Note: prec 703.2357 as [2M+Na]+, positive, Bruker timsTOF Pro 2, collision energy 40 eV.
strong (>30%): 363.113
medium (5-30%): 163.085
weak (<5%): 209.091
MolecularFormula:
C16H18F2N2O4
Output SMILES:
CNC(=O)C1CCC(C(=O)O)N(C(=O)Cc2cccc(F)c2F)C1
